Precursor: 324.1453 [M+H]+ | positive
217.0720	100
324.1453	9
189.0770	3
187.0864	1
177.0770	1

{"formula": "C17H17N5O2", "fragments": "217.0720 C10H9N4O2+; 189.0770 C9H9N4O+", "rdbe": "12", "smiles": "Cc1cccc(NC(=O)COc2cc(-n3cccn3)nc(C)n2)c1", "instrument": "Orbitrap ID-X", "collision_energy": "NCE 15"}
